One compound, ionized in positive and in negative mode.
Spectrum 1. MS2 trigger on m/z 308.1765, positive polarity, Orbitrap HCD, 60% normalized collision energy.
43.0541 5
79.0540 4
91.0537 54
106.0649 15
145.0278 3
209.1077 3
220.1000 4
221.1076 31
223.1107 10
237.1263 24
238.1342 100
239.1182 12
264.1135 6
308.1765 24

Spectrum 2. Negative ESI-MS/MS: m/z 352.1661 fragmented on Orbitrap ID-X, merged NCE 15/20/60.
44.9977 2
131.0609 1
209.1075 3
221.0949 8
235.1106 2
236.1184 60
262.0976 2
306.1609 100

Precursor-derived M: 307.1692 from 308.1765 as [M+H]+; 307.1679 from 352.1661 as [M+HCOO]-.
State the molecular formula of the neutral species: C19H21N3O
Q: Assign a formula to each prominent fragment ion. from the [M+HCOO]- precursor, 306.1609 C19H20N3O-; 236.1184 C15H14N3-
Give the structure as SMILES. CCCC(=O)Nc1cc(-c2nc3ccc(C)cc3[nH]2)ccc1C
Give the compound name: N-[2-METHYL-5-(6-METHYL-1H-1,3-BENZODIAZOL-2-YL)PHENYL]BUTANAMIDE
